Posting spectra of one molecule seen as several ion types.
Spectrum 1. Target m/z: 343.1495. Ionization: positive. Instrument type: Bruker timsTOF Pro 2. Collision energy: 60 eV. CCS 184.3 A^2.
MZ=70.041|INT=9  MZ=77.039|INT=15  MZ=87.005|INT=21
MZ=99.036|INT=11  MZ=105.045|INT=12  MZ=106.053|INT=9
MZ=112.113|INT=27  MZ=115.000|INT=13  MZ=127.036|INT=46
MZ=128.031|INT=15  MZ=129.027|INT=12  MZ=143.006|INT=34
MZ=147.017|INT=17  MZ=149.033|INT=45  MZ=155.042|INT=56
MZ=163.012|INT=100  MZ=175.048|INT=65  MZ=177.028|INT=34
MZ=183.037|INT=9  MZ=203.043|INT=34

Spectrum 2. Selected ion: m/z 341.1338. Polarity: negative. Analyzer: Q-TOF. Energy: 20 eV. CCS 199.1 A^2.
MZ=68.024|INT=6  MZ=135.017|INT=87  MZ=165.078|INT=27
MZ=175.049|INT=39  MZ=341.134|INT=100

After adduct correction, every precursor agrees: 342.1422 from 343.1495 as [M+H]+, 342.1411 from 341.1338 as [M-H]-.
Formula: C14H17F3N6O
Fragments: from the [M-H]- precursor, 175.049 C7H6F3N2-; 165.078 C7H9N4O-; 135.017 C4H2F3N2-; 68.024 C2H2N3-
Name: 1-cyclopropyl-N-[3-(1H-1,2,4-triazol-1-yl)butan-2-yl]-3-(trifluoromethyl)-1H-pyrazole-5-carboxamide
Smiles: C(=O)(NC(C)C(C)n1cncn1)c1cc(C(F)(F)F)nn1C1CC1
